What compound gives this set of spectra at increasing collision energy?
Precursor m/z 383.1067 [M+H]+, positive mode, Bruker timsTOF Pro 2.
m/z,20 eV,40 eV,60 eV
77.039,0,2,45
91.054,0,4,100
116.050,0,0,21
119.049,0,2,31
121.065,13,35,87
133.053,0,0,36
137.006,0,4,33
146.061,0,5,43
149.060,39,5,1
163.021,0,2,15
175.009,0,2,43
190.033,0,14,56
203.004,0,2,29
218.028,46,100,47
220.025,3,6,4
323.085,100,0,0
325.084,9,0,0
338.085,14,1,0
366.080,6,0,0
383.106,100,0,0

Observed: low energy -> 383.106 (C20H19N2O4S+) base peak; high energy -> 91.054 (C7H7+) base peak.
Q: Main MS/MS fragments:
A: 323.085 C18H15N2O2S+; 218.028 C11H8NO2S+; 203.004 C10H5NO2S+; 190.033 C10H8NOS+; 175.009 C9H5NOS+; 149.060 C9H9O2+; 146.061 C9H8NO+; 133.053 C8H7NO+
Q: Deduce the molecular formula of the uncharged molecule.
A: C20H18N2O4S
Q: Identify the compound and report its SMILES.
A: COC(=O)C(NC(=O)c1csc(-c2ccccc2OC)n1)c1ccccc1
